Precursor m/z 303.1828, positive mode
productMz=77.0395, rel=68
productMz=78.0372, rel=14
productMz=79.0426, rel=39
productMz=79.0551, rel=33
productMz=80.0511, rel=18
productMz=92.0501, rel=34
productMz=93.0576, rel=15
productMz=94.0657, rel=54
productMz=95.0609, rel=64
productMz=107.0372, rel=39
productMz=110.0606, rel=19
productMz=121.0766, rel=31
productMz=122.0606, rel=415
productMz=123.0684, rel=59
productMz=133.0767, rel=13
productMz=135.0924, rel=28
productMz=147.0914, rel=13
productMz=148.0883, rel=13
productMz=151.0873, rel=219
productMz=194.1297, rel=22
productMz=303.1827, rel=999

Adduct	[M+H]+
Neutral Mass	302.1743
Candidate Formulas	C13H23FN4O3 (+0.3 ppm), C16H22N4O2 (+4.1 ppm), C13H26ClF3N2 (+6.2 ppm), C13H26N4O2S (-7.0 ppm); 18 CHNOPSFCl formulas within 10 ppm
Formula	C16H22N4O2
Fragments	151.0873 C8H11N2O+; 122.0606 C7H8NO+; 121.0766 C7H9N2+; 95.0609 C5H7N2+; 94.0657 C6H8N+; 92.0501 C6H6N+; 79.0426 C5H5N+; 77.0395 C6H5+
Smiles	COc1cccc(CN2CC(CO)C(c3cnn(C)c3)C2)n1
Instrument	Bruker timsTOF Pro 2
Collision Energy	20/40/60 eV combined
